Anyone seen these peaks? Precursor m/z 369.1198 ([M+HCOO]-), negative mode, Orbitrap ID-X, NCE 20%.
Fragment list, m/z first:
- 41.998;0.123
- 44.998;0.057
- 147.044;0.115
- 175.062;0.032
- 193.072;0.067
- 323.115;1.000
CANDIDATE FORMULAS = C9H20N6O5S (0.0 ppm), C14H20ClF3N2O (-0.1 ppm), C15H18F2N4S (-1.3 ppm), C17H16N4O3 (-2.0 ppm); 28 CHNOPSFCl formulas within 5 ppm
FORMULA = C17H16N4O3
DIAGNOSTIC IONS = 41.998 = cyanate
SMILES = COc1cccc2cc(C(=O)NC3CN(c4cnccn4)C3)oc12
